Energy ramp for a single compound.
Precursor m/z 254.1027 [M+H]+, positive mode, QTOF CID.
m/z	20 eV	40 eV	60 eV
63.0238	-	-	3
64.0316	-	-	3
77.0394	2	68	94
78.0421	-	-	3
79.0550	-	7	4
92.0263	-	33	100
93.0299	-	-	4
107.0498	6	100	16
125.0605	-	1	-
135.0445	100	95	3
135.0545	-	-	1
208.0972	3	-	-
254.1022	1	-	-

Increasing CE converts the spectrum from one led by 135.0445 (C8H7O2+) to one led by 92.0263 (C6H4O+).
{"formula": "C12H15NO5", "smiles": "COc1cccc(C(=O)NCC(C)(O)C(=O)O)c1"}
